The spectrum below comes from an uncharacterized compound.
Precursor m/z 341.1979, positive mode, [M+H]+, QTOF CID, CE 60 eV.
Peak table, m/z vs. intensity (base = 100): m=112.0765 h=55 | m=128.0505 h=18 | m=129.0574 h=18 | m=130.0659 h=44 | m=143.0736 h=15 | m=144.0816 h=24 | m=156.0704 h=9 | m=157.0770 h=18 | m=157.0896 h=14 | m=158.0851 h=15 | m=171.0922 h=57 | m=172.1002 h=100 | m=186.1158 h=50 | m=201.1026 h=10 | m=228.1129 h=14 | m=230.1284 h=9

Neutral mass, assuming [M+H]+: 341.1979 - 1.0073 = 340.1906 Da.
Filtering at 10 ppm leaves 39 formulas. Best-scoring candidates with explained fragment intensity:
C10H26FN8O2P +1.7 ppm, 97%
C19H24N4O2 +2.1 ppm, 98%
C12H21FN10O +6.6 ppm, 100%
Equal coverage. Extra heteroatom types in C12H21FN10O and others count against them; C19H24N4O2 stands (+2.1 ppm, RDBE 10).
Assigned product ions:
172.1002 C11H12N2+, loss of C8H13N2O2
171.0922 C11H11N2+, loss of C8H14N2O2
130.0659 C9H8N+, loss of C10H17N3O2
129.0574 C9H7N+, loss of C10H18N3O2
112.0765 C6H10NO+, loss of C13H15N3O
Substructure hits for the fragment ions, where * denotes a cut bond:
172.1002 *c1cc(N(C)C)nc2ccccc12
171.0922 *c1cc(N(C)C)nc2ccccc12
130.0659 *c1cc(*)c2ccccc2n1
129.0574 *c1cc(*)c2ccccc2n1
Solution: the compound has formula C19H24N4O2 and SMILES CN(C)c1cc(C(=O)N2CC3OCCN(C)C3C2)c2ccccc2n1.
